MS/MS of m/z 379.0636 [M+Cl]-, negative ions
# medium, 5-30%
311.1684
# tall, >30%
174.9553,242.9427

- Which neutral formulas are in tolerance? C16H16N4O3S (-0.3 ppm), C10H19Cl2FN6O2 (+3.3 ppm), C13H23ClFO5P (-4.0 ppm), C17H17N2O4P (+4.7 ppm); 44 CHNOPSFCl formulas within 5 ppm
- Assigned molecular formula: C16H16N4O3S
- Ring/double-bond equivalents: 11
- MS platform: Orbitrap ID-X
- Which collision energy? 20% (normalized)
